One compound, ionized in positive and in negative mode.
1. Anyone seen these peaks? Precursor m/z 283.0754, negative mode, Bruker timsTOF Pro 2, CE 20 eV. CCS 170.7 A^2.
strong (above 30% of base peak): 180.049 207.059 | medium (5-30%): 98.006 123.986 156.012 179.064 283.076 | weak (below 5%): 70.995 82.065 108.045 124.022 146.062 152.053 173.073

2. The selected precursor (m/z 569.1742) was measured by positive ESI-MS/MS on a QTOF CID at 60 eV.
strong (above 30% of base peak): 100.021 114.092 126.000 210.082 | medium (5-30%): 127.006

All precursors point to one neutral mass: 284.0827 from 283.0754 as [M-H]-; 284.0835 from 569.1742 as [2M+H]+.
{"formula": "C12H16N2O4S", "fragments": "from the [M-H]- precursor, 207.059 C10H11N2OS-, 180.049 C9H10NOS-, 179.064 C9H11N2S-, 123.986 C5H2NOS-, 98.006 C4H4NS-", "name": "2-(methoxymethyl)-1-(4-methyl-1,3-thiazole-5-carbonyl)pyrrolidine-2-carboxylic acid", "smiles": "COCC1(C(=O)O)CCCN1C(=O)c1scnc1C"}
